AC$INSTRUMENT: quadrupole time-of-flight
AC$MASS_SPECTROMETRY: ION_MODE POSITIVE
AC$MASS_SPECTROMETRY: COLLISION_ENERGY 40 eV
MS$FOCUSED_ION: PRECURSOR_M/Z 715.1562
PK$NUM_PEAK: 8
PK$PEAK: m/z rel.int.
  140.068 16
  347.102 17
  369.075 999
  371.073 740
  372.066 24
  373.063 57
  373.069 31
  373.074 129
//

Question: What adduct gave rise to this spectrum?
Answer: [2M+Na]+
Question: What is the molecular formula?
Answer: C15H20Cl2N2O3
Question: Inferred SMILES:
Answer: CC(CNC(=O)N1CC(O)CC1CO)c1c(Cl)cccc1Cl
